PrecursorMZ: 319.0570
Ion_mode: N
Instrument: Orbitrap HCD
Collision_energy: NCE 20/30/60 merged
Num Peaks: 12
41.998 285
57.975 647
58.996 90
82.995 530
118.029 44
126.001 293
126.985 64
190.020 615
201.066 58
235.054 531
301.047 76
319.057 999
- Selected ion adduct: [M-H]-
- Neutral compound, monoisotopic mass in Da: 320.0653
- Ion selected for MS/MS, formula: C15H15N2O2S2-
- Label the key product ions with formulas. 235.054 C11H11N2O2S-, 190.020 C9H6N2OS-, 57.975 CNS-
- What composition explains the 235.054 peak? C11H11N2O2S-
- Precursor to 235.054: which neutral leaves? C4H4S
- Can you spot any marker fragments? 41.998 = cyanate
- Provide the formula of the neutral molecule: C15H16N2O2S2
- How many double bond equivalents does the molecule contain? 9
- Substructures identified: amide, alcohol, benzene ring, thiophene
- Substance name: N-[benzyl(2-hydroxyethyl)carbamothioyl]thiophene-2-carboxamide
- Top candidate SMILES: O=C(NC(=S)N(CCO)Cc1ccccc1)c1cccs1
